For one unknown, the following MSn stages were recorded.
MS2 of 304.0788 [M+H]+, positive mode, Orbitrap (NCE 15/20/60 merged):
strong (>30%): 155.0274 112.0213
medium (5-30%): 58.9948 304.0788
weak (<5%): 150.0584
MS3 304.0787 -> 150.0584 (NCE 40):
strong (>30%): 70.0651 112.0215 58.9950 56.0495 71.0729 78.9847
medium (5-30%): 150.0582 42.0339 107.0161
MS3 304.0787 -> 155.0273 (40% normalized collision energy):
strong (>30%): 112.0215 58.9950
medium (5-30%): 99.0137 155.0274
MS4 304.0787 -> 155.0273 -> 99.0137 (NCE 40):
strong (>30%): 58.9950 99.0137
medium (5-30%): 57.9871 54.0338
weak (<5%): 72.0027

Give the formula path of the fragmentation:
C11H18N3O3S2+ -(C6H6N2OS)-> C5H12NO2S+
C11H18N3O3S2+ -(C5H11NO2S)-> C6H7N2OS+ -(C2H2NO)-> C4H5NS+
Formula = C11H17N3O3S2
Smiles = CC1CS(=O)(=O)CCN1C(=O)NCCc1nccs1
Name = 3-methyl-1,1-dioxo-N-[2-(1,3-thiazol-2-yl)ethyl]-1lambda6-thiomorpholine-4-carboxamide
